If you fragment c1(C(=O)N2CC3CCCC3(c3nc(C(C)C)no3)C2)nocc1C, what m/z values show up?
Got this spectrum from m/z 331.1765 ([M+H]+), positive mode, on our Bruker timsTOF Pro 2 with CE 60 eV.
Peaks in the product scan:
163.124   2 = C10H15N2+ | 110.097   4 = C7H12N+
110.024   100 = C5H4NO2+ | 109.089   3 = C7H11N+
108.081   3 = C7H10N+ | 93.070   8 = C7H9+
91.055   14 = C7H7+ | 84.045   2 = C4H6NO+
81.070   8 = C6H9+ | 81.058   4
80.050   9 | 79.055   6 = C6H7+
77.039   12
CCS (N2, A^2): 174.9
